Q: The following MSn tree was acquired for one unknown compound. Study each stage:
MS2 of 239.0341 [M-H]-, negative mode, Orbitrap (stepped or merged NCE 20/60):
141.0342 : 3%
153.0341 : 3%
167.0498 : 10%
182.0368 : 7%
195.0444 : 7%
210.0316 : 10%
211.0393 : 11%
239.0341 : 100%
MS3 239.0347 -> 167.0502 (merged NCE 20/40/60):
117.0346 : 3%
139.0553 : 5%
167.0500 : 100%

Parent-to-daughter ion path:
C14H7O4- -(C2O3)-> C12H7O-
Formula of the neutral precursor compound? C14H8O4
Which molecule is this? 2,6-Dihydroxyanthraquinone
Structural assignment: Oc1ccc2c(c1)C(=O)c1ccc(O)cc1C2=O
